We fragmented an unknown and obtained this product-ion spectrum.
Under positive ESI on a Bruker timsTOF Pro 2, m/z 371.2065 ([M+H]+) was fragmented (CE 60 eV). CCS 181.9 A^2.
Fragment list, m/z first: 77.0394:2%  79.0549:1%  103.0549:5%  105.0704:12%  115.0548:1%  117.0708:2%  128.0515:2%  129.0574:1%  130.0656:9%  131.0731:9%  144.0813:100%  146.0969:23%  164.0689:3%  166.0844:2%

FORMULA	C18H25F3N4O
SMILES	N(C(=O)NCC1CCN(CC(F)(F)F)C1)C1CN(C)Cc2ccccc21
